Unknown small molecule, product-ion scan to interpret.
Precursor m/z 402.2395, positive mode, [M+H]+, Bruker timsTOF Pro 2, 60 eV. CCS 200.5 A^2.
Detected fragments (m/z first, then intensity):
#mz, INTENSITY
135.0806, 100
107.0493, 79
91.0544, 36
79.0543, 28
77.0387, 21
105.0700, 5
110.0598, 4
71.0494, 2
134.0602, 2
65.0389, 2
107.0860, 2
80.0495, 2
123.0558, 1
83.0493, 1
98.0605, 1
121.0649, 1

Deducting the [M+H]+ adduct from the precursor gives 402.2395 - 1.0073 = 401.2322 Da.
Accurate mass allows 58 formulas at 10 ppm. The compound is C22H31N3O4 (+1.9 ppm, 9 rings plus double bonds).
Diagnostic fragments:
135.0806 C9H11O+, loss of C13H21N3O3
107.0493 C7H7O+, loss of C15H25N3O3
105.0700 C8H9+, loss of C14H23N3O4
91.0544 C7H7+, loss of C15H25N3O4; benzyl/tropylium
79.0543 C6H7+, loss of C16H25N3O4
77.0387 C6H5+, loss of C16H27N3O4; phenyl
Putative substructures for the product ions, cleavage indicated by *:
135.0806 *Cc1cccc(OCC)c1
91.0544 *Cc1cccc(*)c1
79.0543 *c1cccc(*)c1
77.0387 *c1cccc(*)c1
These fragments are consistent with 4-ethoxy-1-[(3-ethoxyphenyl)methyl]-4-{3-[(2R)-oxolan-2-yl]-1,2,4-oxadiazol-5-yl}piperidine, C22H31N3O4 (CCOc1cccc(CN2CCC(OCC)(c3nc(C4CCCO4)no3)CC2)c1).
